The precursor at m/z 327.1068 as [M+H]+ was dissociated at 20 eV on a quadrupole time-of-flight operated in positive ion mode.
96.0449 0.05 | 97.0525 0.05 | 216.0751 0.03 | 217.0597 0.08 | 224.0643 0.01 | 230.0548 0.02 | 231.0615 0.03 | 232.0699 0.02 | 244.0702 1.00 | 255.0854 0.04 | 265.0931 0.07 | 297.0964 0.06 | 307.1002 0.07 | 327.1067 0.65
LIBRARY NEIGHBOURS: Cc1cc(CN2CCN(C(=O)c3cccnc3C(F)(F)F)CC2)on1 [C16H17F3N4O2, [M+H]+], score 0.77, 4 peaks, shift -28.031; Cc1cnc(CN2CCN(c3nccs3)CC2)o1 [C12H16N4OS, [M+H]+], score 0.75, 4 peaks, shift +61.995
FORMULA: C14H13F3N4O2
RDBE: 9
SMILES: Cc1cc(C(F)(F)F)c2c(=O)n(Cc3cc(C)on3)n(C)c2n1
